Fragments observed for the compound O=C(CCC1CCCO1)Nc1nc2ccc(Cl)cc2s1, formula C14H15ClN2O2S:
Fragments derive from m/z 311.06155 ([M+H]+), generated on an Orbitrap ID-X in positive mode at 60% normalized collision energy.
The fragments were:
- 30-100%: 184.99344 [C7H6ClN2S+] 85.02825 [C4H5O2+] 81.06973 [C6H9+]
- 5-30%: 150.02450 [C7H6N2S+] 127.07517 [C7H11O2+] 109.06464 [C7H9O+] 83.04899 [C5H7O+] 81.03335 [C5H5O+] 79.05406 [C6H7+] 71.04899 [C4H7O+] 57.03341 [C3H5O+] 55.05414 [C4H7+]
